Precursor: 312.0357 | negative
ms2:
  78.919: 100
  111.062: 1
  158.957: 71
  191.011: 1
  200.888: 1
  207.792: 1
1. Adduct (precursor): [M-H]-
2. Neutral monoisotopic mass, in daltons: 313.0426
3. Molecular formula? C12H16BrN3O2
4. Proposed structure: Cc1n[nH]c(C(=O)N2CCOC3CCCC32)c1Br
5. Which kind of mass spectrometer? Bruker timsTOF Pro 2
6. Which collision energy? 60 eV
7. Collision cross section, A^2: 174.5
